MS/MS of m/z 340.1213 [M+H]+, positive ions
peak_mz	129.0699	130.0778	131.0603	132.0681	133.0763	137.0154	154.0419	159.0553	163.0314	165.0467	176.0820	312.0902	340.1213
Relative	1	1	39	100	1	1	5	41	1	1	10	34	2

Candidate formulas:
C19H18ClN3O (+0.5 ppm), C18H18N3O2P (+1.1 ppm), C17H14FN5O2 (+2.6 ppm); 33 CHNOPSFCl formulas within 5 ppm
What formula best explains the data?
C19H18ClN3O
Precursor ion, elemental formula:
C19H19ClN3O+
Fragment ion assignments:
312.0902 C17H15ClN3O+; 176.0820 C9H10N3O+; 159.0553 C9H7N2O+; 132.0681 C8H8N2+; 131.0603 C8H7N2+
Canonical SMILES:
O=C(Cc1c[nH]c2ncccc12)NC1(c2ccc(Cl)cc2)CCC1
Instrument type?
Orbitrap ID-X
Energy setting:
45% (normalized)
